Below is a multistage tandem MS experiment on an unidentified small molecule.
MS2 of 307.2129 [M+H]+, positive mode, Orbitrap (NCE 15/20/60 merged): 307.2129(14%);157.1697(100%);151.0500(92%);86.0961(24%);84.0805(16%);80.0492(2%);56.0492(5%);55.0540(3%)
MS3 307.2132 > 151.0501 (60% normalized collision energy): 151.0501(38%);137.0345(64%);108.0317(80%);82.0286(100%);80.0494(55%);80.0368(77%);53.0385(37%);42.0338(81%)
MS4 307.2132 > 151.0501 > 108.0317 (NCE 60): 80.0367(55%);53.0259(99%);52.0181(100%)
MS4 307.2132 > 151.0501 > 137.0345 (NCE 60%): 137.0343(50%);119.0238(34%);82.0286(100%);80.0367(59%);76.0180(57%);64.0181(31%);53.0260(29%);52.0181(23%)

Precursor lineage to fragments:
C16H27N4O2+ -(C9H20N2)-> C7H7N2O2+ -(C2H3O)-> C5H4N2O+
C16H27N4O2+ -(C9H20N2)-> C7H7N2O2+ -(CH2)-> C6H5N2O2+
FORMULA: C16H26N4O2
SMILES: CCN(CC)CC1CCN(C(=O)Nc2ccn(C)c(=O)c2)C1
